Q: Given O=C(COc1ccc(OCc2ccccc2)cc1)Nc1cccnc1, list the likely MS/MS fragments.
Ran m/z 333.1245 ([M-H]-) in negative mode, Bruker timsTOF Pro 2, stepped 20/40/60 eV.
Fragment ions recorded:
<peaks>
108.022, 100 "C6H4O2-"
121.030, 5 "C7H5O2-"
133.041, 30 "C7H5N2O-"
134.025, 4 "C7H4NO2-"
149.035, 7 "C7H5N2O2-"
184.064, 30
242.070, 51 "C13H10N2O3-"
333.124, 15 "C20H17N2O3-"
</peaks>
